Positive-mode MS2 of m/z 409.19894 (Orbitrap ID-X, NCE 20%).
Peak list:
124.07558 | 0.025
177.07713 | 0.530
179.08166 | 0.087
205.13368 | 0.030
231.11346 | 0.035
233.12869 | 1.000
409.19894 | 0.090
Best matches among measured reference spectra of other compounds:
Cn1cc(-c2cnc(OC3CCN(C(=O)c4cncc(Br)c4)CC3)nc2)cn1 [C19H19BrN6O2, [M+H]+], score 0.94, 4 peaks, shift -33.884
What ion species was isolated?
[M+H]+
Possible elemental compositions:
C15H29ClF4N4O2 (+0.4 ppm), C18H25FN6O4 (-1.1 ppm), C12H26FN10O3P (+1.4 ppm), C21H24N6O3 (+1.7 ppm); 60 CHNOPSFCl formulas within 5 ppm
What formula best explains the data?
C21H24N6O3
Functional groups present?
amide, piperidine, pyrazole, pyrimidine
Any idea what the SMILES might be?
Cn1cc(-c2cnc(OC3CCN(C(=O)c4noc5c4CCCC5)CC3)nc2)cn1
